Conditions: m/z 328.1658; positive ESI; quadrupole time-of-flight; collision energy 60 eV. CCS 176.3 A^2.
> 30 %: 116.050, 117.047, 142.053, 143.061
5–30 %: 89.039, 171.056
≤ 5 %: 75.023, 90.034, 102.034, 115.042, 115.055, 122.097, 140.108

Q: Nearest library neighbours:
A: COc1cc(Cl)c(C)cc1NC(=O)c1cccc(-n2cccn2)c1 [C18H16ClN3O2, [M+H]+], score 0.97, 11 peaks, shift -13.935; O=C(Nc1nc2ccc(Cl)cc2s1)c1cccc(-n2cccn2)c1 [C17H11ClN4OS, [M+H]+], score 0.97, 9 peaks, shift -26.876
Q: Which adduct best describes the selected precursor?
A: [M+H]+
Q: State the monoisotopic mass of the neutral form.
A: 327.1583
Q: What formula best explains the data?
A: C18H21N3O3
Q: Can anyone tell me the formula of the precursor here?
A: C18H22N3O3+
Q: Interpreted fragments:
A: 171.056 C10H7N2O+; 143.061 C9H7N2+; 142.053 C9H6N2+; 116.050 C8H6N+; 90.034 C6H4N+; 89.039 C7H5+
Q: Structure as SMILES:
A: O=C(O)CCC1CCCCN1C(=O)c1cccc(-n2cccn2)c1
